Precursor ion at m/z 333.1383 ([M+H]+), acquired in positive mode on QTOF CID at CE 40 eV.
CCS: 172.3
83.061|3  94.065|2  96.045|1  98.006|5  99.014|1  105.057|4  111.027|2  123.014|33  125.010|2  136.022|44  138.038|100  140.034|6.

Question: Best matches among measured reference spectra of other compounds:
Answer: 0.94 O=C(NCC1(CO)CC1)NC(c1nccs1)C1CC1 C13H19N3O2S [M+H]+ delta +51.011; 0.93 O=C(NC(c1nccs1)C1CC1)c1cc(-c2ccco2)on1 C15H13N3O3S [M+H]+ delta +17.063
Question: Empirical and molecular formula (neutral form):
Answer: C16H20N4O2S
Question: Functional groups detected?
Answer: amide; thiazole
Question: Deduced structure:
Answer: C(CCC(=O)NC(c1nccs1)C1CC1)c1nc(C2CC2)no1
